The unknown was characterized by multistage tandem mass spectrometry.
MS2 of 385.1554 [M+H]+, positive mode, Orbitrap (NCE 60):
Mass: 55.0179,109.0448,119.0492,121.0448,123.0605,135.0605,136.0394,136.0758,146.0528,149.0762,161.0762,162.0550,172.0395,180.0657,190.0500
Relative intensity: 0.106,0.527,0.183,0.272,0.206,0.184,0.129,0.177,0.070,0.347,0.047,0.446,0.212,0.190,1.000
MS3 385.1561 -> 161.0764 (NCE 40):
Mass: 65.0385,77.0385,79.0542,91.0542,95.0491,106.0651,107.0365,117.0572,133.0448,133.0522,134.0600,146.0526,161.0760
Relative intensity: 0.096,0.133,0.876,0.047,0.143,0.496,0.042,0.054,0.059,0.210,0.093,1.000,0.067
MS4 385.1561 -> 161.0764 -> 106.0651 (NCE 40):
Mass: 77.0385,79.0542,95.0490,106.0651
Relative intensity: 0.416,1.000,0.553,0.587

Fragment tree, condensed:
C21H22FN2O4+ -(C10H12N2O4)-> C11H10F+
1. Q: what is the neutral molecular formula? C21H21FN2O4
2. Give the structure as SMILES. c1cc(C2(NC(=O)c3cccc4c3OC(C)C(=O)N4)CCOCC2)ccc1F
